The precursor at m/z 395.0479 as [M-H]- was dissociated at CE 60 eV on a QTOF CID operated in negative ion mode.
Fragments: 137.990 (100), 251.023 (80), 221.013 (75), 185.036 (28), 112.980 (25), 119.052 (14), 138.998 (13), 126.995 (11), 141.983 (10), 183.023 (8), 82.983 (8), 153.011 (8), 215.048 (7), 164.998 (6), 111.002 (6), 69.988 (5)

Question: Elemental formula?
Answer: C17H17ClN2O5S
Question: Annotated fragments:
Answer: 183.023 C7H7N2O2S-, 153.011 C8H6ClO-, 138.998 C5H3N2OS-, 137.990 C5H2N2OS-, 126.995 C6H4ClO-, 112.980 C5H2ClO-, 111.002 C4H3N2S-
Question: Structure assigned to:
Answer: ethyl 2-[2-(9-chloro-3,4-dihydro-2H-1,5-benzodioxepine-7-amido)-1,3-thiazol-4-yl]acetate
Question: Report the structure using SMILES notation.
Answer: CCOC(=O)Cc1csc(NC(=O)c2cc(Cl)c3c(c2)OCCCO3)n1
